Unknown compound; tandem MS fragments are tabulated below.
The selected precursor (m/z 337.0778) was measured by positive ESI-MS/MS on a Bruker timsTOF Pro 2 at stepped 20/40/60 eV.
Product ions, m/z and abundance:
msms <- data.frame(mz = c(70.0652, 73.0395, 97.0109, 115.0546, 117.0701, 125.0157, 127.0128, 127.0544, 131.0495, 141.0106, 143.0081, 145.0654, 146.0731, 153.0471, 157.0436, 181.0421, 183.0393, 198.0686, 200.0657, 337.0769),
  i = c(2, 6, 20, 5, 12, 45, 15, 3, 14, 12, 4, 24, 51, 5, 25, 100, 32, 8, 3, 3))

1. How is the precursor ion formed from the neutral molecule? [M+H]+
2. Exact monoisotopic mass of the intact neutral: 336.0699
3. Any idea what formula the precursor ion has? C16H18ClN2O2S+
4. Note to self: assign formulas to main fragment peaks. 181.0421 C10H10ClO+; 157.0436 C6H9N2OS+; 145.0654 C10H9O+; 125.0157 C7H6Cl+; 97.0109 C5H5S+
5. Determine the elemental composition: C16H17ClN2O2S
6. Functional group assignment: urea; benzene ring; thiophene; aryl chloride
7. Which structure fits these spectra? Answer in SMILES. O=C(NCc1ccsc1)NC1CCCOc2cc(Cl)ccc21
